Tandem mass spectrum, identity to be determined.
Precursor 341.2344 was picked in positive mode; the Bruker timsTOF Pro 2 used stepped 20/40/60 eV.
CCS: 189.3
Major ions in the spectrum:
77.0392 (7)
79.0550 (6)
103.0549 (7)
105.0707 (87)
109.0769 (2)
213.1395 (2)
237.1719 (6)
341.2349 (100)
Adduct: [M+H]+
Formula: C20H28N4O
Smiles: Cc1ccc(Cn2nc(C)c(CCC(=O)N3CCC(N)C3)c2C)cc1
